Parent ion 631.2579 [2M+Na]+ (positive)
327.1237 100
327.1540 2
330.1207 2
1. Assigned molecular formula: C15H17FN4O2
2. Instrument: Bruker timsTOF Pro 2
3. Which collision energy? 40 eV
4. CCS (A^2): 234.3
